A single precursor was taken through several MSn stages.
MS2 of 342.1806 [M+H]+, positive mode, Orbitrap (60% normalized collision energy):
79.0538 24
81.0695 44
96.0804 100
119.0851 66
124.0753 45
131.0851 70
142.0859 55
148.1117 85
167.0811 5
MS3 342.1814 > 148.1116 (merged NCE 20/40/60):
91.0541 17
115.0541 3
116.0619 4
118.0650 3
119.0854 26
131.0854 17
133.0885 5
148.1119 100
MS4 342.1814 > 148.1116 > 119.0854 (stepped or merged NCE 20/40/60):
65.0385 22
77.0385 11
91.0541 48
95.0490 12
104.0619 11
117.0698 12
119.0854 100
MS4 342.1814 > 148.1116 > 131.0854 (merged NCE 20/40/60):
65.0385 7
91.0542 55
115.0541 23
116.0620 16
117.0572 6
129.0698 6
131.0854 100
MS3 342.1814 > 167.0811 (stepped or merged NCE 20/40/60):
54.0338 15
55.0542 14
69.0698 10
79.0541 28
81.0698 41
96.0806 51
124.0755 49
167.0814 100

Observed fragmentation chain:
C19H24N3O3+ -(C9H10N2O3)-> C10H14N+ -(CH3N)-> C9H11+
C19H24N3O3+ -(C9H10N2O3)-> C10H14N+ -(H3N)-> C10H11+
C19H24N3O3+ -(C11H13NO)-> C8H11N2O2+
FORMULA	C19H23N3O3
SMILES	Cc1cccc2c1CCN(C(=O)C1CCC3(CC1)NC(=O)NC3=O)C2
